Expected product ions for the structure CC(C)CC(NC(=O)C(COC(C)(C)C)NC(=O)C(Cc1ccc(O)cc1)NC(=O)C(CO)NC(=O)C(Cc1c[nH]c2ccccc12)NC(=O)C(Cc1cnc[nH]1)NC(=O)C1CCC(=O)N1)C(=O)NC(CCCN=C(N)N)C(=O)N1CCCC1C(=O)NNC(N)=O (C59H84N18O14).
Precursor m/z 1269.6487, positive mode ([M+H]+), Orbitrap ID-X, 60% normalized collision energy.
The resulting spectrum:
30-100%: m/z 70.065; 110.071; 176.081; 221.103
